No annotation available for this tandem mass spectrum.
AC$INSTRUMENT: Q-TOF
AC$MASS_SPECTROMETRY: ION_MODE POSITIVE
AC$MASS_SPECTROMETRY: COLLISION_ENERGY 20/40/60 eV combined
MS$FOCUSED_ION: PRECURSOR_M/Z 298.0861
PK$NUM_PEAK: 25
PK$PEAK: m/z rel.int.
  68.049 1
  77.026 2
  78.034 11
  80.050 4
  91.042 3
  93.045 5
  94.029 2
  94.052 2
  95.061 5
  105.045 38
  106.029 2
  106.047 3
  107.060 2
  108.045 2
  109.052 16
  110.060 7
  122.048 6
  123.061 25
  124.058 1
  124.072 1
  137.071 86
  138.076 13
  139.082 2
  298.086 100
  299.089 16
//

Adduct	[M+H]+
Formula	C12H15N3O4S
Smiles	COc1cc(CNS(=O)(=O)c2c(C)noc2C)ccn1
